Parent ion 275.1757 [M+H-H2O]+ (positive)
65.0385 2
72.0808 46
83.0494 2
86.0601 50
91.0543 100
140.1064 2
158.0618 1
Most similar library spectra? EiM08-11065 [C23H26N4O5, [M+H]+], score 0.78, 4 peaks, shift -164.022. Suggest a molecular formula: C16H24N2O3. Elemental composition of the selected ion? C16H23N2O2+. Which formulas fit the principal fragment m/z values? 91.0543 C7H7+, 86.0601 C4H8NO+, 72.0808 C4H10N+. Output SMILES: CCCC(NC(=O)Cc1ccccc1)C(=O)NCC(C)O. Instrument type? Bruker timsTOF Pro 2. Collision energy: 40 eV. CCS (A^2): 165.6.
